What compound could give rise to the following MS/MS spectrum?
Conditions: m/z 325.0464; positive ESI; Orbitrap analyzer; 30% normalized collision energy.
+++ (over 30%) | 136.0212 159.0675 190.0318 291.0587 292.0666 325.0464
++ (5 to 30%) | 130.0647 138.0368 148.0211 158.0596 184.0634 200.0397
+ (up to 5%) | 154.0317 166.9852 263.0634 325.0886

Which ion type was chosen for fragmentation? [M+H]+
Neutral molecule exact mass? 324.0391
Write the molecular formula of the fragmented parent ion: C17H13N2OS2+
Fragment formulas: 190.0318 C10H8NOS+; 166.9852 C7H5NS2+; 159.0675 C10H9NO+; 158.0596 C10H8NO+; 136.0212 C7H6NS+; 130.0647 C9H8N+
m/z 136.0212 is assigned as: C7H6NS+
Which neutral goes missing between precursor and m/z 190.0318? C7H5NS
What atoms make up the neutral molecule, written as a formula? C17H12N2OS2
Ring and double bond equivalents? 13
Functional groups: thioether, benzene ring, pyridine, thiazole
Tentative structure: O=c1cc(CSc2nc3ccccc3s2)c2ccccc2[nH]1
Name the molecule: 4-[(1,3-benzothiazol-2-ylsulfanyl)methyl]-2(1H)-quinolinone
